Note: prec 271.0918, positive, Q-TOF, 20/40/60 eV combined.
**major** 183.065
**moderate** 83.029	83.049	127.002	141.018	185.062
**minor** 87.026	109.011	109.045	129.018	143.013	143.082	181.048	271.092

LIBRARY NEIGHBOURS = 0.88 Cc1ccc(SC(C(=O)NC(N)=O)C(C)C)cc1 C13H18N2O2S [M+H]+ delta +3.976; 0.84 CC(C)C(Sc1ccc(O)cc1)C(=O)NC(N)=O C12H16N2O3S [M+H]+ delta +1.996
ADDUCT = [M+H]+
FORMULA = C12H15FN2O2S
PRECURSOR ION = C12H16FN2O2S+
SMILES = CC(C)C(Sc1ccccc1F)C(=O)NC(N)=O
